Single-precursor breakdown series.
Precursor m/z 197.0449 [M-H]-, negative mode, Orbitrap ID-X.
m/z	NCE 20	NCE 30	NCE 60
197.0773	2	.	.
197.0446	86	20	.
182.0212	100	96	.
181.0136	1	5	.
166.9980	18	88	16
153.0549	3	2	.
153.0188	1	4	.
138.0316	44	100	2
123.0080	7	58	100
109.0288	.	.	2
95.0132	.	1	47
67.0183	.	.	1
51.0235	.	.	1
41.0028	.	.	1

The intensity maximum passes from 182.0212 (C8H6O5-) at low energy to 123.0080 (C6H3O3-) at high energy.
1. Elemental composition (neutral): C9H10O5
2. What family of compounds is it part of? Benzenoids > Benzene and substituted derivatives
3. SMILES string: c1(O)c(C(=O)O)ccc(OC)c1OC
4. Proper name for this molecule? 2-Hydroxy-3,4-dimethoxybenzoic acid
